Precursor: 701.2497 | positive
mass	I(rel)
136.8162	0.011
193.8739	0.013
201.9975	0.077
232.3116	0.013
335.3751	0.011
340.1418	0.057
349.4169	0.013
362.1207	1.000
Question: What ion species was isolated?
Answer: [2M+Na]+
Question: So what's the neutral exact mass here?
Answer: 339.1307
Question: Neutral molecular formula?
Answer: C15H16F3N5O
Question: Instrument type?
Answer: Bruker timsTOF Pro 2
Question: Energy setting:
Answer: 60 eV
Question: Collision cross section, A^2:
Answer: 293.4
